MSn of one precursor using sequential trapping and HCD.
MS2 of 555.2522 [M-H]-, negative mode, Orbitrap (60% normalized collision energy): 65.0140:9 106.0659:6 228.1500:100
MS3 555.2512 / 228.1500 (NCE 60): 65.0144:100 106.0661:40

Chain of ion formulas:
C31H32FN6O3-, minus C17H14FN3O3 gives C14H18N3-
1. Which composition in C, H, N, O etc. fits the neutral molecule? C31H33FN6O3
2. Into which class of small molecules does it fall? Pyrazoles
3. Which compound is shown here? Pexmetinib
4. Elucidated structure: Cc1ccc(-n2nc(C(C)(C)C)cc2NC(=O)NCc2cc(F)ccc2Oc2ccc3c(cnn3CCO)c2)cc1
